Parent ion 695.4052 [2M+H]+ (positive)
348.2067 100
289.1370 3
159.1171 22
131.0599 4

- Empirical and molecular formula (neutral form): C22H25N3O
- 2D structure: C(=O)(N(C)Cc1nc2ccccc2[nH]1)C1(c2cc(C)cc(C)c2)CCC1
- Instrument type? Bruker timsTOF Pro 2
- CE: stepped 20/40/60 eV
- CCS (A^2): 266.7
